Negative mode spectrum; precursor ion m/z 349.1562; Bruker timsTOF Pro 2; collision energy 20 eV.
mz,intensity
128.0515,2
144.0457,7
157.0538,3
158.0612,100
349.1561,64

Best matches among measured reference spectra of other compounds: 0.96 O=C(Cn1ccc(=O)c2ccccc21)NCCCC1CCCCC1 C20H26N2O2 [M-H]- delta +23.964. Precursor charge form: [M-H]-. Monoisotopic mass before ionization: 350.1630. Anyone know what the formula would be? C21H22N2O3. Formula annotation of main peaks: 158.0612 C10H8NO-; 144.0457 C9H6NO-. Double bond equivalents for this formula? 12. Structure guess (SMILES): CCOc1ccc(C(C)NC(=O)Cn2ccc(=O)c3ccccc32)cc1.
